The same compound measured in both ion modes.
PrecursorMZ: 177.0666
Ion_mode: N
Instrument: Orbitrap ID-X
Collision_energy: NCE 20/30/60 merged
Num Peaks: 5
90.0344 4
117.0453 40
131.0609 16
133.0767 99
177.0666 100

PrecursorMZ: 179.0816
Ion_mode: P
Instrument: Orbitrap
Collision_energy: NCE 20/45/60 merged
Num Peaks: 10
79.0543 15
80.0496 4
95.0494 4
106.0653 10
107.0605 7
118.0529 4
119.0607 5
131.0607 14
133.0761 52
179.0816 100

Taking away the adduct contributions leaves 178.0739 from 177.0666 as [M-H]-; 178.0743 from 179.0816 as [M+H]+.
Molecular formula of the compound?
C9H10N2O2
What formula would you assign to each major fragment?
from the [M+H]+ precursor, 133.0761 C8H9N2+; 131.0607 C8H7N2+; 119.0607 C7H7N2+; 107.0605 C6H7N2+; 106.0653 C7H8N+
Putative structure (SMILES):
O=C(O)C1CCc2ncncc2C1
